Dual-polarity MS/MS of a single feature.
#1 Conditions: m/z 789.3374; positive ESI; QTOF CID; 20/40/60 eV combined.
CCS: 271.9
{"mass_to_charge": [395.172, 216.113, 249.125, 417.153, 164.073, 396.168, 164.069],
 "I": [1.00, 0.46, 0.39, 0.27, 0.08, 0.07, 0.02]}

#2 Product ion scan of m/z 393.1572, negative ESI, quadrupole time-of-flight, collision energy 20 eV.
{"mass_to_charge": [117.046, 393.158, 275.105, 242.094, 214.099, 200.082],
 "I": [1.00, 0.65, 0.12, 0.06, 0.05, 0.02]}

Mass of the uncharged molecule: 394.1651 from 789.3374 as [2M+H]+; 394.1645 from 393.1572 as [M-H]-.
What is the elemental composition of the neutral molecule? C21H22N4O4. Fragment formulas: from the [M-H]- precursor, 275.105 C14H15N2O4-, 242.094 C13H12N3O2-, 214.099 C12H12N3O-, 117.046 C7H5N2-. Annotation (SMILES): CCN(CC(=O)Nc1cccc(C#N)c1)CC(=O)Nc1ccc2c(c1)OCCO2.
